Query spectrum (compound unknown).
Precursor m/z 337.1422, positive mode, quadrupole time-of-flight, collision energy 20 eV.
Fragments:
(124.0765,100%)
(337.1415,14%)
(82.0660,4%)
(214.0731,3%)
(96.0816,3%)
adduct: [M+H]+
neutral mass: 336.1335
formula: C17H16N6O2
rdbe: 13
smiles: CC(C)c1cnc(Cn2cnc3c(nnn3-c3ccccc3)c2=O)o1
